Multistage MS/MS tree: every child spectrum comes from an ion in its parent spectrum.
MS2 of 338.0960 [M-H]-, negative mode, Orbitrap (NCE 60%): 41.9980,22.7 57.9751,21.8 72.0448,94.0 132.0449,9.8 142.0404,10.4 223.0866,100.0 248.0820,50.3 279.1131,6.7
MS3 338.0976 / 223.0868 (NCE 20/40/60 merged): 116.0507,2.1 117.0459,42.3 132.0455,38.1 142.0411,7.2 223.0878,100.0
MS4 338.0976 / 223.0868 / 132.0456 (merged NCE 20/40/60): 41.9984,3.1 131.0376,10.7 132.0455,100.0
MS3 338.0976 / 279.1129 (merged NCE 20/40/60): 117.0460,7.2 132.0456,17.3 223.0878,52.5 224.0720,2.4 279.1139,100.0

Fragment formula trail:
C18H16N3O2S-, minus C4H5NOS gives C14H11N2O-, minus C6H5N gives C8H6NO-
C18H16N3O2S-, minus CHNS gives C17H15N2O2-
Q: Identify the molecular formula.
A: C18H17N3O2S
Q: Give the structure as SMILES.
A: c12cc(C)ccc1oc(-c1ccc(NC(=S)NC(=O)CC)cc1)n2
